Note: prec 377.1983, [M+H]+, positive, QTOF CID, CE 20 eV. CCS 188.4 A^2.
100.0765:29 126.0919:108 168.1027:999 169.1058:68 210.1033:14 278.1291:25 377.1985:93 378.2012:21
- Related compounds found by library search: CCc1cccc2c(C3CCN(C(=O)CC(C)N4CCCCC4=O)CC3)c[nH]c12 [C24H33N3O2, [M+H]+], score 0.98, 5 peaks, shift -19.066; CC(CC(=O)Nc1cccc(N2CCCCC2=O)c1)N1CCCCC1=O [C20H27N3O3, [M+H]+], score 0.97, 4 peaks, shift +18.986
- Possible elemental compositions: C13H26FN8O2P (+2.6 ppm), C22H24N4O2 (+2.9 ppm), C11H30ClFN8OS (-6.8 ppm), C19H25F5N2 (-7.4 ppm), C12H28N10S2 (-7.9 ppm); 67 CHNOPSFCl formulas within 10 ppm
- Determine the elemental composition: C22H24N4O2
- MS2 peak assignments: 168.1027 C9H14NO2+, 126.0919 C7H12NO+
- Neutral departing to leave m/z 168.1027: C13H11N3
- Structure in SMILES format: c1cccc(NC(=O)CC(C)N2CCCCC2=O)c1-c1nc2ccccc2[nH]1
